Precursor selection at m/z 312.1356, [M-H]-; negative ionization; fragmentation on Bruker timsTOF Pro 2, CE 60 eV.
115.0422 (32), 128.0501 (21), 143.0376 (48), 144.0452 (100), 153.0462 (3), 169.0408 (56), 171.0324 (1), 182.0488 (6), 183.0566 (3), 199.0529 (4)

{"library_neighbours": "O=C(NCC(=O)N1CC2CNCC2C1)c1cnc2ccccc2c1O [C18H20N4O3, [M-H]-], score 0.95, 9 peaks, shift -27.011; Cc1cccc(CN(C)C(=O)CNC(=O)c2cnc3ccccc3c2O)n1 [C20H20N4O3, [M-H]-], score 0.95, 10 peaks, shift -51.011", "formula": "C17H19N3O3", "precursor_ion": "C17H18N3O3-", "fragments": "199.0529 C11H7N2O2-; 183.0566 C11H7N2O-; 182.0488 C11H6N2O-; 169.0408 C10H5N2O-; 144.0452 C9H6NO-; 143.0376 C9H5NO-; 128.0501 C9H6N-", "rdbe": "10", "groups": "amide; benzene ring; pyridine; pyrrolidine", "smiles": "CC1CCN(C(=O)CNC(=O)c2c[nH]c3ccccc3c2=O)C1"}
